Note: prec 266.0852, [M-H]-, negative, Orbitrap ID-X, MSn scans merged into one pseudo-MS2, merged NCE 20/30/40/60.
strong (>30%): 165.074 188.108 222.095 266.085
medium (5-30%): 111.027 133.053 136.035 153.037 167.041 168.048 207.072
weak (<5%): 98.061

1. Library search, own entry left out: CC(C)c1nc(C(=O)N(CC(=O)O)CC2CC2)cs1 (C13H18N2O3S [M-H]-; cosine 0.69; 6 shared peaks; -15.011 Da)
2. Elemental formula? C13H17NO3S
3. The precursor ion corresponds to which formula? C13H16NO3S-
4. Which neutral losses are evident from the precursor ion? CO2 (carbon dioxide) to 222.095
5. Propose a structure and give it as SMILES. Cc1cc(C(=O)N(CC(=O)O)CC2CC2)c(C)s1
